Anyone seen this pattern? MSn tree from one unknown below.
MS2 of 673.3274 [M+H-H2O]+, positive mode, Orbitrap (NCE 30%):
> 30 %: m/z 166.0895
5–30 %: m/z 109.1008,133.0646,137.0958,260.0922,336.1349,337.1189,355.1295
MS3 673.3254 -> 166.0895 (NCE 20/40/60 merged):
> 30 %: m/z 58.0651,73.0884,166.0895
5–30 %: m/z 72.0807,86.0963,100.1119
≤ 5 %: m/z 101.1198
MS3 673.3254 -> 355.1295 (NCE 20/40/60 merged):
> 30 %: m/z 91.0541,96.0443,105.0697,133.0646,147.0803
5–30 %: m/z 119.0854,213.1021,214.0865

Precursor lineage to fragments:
C34H49N4O8S+ -(C28H33N3O6)-> C6H16NO2S+
1. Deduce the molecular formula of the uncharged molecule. C34H50N4O9S
2. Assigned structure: C(CS(=O)(=O)C1CCN2C(=O)c3coc(n3)CC(=O)CC(O)C=C(C)C=CCNC(=O)C=CC(C)C(C(C)C)OC(=O)C12)N(CC)CC
3. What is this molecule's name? Dalfopristin
